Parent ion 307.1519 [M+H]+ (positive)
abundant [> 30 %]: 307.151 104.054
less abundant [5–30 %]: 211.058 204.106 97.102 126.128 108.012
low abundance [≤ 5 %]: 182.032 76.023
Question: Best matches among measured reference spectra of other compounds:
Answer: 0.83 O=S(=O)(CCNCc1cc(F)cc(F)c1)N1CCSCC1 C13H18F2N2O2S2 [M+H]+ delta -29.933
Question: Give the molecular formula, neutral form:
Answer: C13H26N2O2S2
Question: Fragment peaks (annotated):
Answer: 211.058 C6H15N2O2S2+, 204.106 C9H18NO2S+, 104.054 C4H10NS+
Question: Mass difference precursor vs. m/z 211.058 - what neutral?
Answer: C7H12
Question: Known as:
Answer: 2,2-dimethyl-N-[2-(thiomorpholine-4-sulfonyl)ethyl]cyclopentan-1-amine
Question: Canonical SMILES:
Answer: CC1(C)CCCC1NCCS(=O)(=O)N1CCSCC1
Question: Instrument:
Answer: Bruker timsTOF Pro 2
Question: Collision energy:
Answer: stepped 20/40/60 eV
Question: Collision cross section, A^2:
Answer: 174.1
